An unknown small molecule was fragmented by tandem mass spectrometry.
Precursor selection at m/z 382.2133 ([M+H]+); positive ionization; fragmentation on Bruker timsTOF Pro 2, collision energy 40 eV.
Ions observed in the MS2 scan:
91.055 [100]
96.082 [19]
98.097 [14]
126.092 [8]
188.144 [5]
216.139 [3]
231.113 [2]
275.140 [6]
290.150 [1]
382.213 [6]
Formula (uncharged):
C22H27N3O3
SMILES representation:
CC1(C(=O)Nc2ccc(OCC(N)=O)cc2)CCN(Cc2ccccc2)CC1
